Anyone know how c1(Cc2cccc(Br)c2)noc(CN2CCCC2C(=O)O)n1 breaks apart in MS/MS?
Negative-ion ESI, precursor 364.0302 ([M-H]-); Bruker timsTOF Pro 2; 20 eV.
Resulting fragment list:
big peaks (>30%): 125.072 / 141.066 / 193.960 / 208.973 | mid-size peaks (5-30%): 78.918 [Br-] / 82.017 [C3H2N2O-] / 107.060 / 113.073 / 126.055 [C6H8NO2-] / 150.068 [C7H8N3O-] / 208.969 / 364.027 [C15H15BrN3O3-]
Ion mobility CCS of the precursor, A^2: 181.4
